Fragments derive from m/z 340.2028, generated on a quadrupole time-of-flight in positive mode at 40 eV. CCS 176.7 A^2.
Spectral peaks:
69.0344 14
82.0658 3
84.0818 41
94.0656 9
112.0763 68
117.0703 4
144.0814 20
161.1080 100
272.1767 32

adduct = [M+H]+
formula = C20H25N3O2
smiles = O=C(C1CC1)N1CCC(c2nc(CCCc3ccccc3)no2)CC1
